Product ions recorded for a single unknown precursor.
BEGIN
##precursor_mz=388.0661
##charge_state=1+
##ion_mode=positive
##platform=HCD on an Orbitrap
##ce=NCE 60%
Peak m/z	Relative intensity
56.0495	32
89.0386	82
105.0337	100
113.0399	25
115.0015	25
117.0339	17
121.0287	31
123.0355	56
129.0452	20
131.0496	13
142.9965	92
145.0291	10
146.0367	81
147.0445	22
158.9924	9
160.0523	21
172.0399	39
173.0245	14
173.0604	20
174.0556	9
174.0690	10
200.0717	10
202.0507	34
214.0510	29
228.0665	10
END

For [M+H]+ the neutral molecule weighs 388.0661 - 1.0073 = 387.0588.
91 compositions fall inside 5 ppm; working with C19H14FNO5S (+3.0 ppm; RDBE 13).
Explained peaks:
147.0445 C9H7O2+, loss of C10H8FNO3S
146.0367 C9H6O2+, loss of C10H9FNO3S
142.9965 C6H4FOS+, loss of C13H11NO4
131.0496 C9H7O+, loss of C10H8FNO4S
117.0339 C8H5O+, loss of C11H10FNO4S
115.0015 C5H4FS+, loss of C14H11NO5
56.0495 C3H6N+, loss of C16H9FO5S
The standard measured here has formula C19H14FNO5S and structure O=C(c1cc(=O)c2ccccc2o1)N1CC(S(=O)(=O)c2ccc(F)cc2)C1.
